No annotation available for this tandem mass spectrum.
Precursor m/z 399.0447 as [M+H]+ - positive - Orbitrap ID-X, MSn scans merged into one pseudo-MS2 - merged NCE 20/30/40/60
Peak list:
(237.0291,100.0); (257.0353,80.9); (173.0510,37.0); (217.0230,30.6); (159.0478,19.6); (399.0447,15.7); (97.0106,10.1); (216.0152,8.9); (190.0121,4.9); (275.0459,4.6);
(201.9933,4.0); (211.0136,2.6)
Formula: C17H13F3N2O2S2
Smiles: O=C(Cc1cccs1)OC1CN(c2nc3c(C(F)(F)F)cccc3s2)C1
